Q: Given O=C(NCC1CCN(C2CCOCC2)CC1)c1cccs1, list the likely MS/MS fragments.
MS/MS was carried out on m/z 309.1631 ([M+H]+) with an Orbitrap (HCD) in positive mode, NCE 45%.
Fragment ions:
43.018:17%
55.054:20%
57.070:20%
67.054:37%
98.096:100%
110.096:35%
110.990:95%
182.154:82%
208.079:18%
225.106:33%
237.106:53%
309.163:66%
